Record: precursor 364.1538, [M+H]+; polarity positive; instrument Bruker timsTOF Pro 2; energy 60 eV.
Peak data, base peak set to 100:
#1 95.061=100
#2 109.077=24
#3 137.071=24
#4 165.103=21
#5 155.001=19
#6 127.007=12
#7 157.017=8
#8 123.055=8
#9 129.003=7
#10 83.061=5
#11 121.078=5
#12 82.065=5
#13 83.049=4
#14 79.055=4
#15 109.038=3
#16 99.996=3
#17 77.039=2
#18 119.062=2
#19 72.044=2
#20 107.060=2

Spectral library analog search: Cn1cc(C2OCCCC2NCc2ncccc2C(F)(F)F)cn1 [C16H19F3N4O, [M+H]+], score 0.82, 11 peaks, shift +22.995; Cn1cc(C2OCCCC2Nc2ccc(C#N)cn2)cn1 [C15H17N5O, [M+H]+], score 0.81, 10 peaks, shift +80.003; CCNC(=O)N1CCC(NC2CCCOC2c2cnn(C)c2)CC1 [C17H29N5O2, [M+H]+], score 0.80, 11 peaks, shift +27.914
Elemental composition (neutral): C17H22ClN5O2
Top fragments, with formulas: 137.071 C7H9N2O+; 109.077 C6H9N2+; 95.061 C5H7N2+
What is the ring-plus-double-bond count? 9
Molecular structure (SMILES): CN(C)C(=O)c1cnc(NC2CCCOC2c2cnn(C)c2)c(Cl)c1
